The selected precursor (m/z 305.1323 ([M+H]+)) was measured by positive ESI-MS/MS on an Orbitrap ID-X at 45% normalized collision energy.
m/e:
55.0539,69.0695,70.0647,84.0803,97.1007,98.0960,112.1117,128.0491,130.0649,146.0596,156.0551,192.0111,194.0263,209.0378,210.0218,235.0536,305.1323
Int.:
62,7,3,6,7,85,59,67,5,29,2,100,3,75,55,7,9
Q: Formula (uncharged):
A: C16H20N2O2S
Q: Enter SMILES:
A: CC1CCCC(C)N1S(=O)(=O)c1cccc2cccnc12
Q: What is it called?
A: 8-[(2,6-dimethyl-1-piperidinyl)sulfonyl]quinoline
